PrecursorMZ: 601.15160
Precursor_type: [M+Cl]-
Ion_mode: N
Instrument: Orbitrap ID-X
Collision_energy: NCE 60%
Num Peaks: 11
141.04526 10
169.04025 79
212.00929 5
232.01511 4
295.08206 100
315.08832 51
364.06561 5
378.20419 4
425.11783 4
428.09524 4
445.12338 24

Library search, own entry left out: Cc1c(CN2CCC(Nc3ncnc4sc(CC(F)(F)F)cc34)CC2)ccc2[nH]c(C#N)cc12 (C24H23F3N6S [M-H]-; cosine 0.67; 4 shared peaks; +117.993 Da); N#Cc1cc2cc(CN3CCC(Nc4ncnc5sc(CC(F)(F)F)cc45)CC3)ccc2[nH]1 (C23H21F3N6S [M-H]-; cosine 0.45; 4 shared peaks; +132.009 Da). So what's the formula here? C27H25F3N8OS. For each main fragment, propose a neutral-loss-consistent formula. 141.04526 C9H5N2-. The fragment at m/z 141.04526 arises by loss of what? C18H20ClF3N6OS. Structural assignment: N#Cc1cc2cc(CN3CCC(Nc4ncnc5sc(CC(F)(F)F)cc45)CC3)c(O)cc2n1Cc1cn[nH]c1.
